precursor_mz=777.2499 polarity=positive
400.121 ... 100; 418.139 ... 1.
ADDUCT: [2M+Na]+
NEUTRAL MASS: 377.1310
FORMULA: C20H19N5OS
INSTRUMENT: Bruker timsTOF Pro 2
COLLISION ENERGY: 40 eV
CCS: 266.7
